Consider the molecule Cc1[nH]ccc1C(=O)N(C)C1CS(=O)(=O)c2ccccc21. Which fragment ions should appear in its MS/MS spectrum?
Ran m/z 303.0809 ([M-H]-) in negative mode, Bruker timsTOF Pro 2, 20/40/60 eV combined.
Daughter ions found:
80.0509 49
119.0499 32
130.0662 161
132.0820 327
196.0438 999
303.0818 147
